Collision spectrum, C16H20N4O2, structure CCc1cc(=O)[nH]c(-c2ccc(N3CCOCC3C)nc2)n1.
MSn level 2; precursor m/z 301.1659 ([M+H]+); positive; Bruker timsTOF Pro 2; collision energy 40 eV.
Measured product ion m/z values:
over 30%: 243.125,204.114 | 5 to 30%: 301.166,257.140,229.109,228.101,200.083,190.098,172.087,146.072,98.061 | up to 5%: 259.119,241.108,202.098,174.103
CCS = 176.8
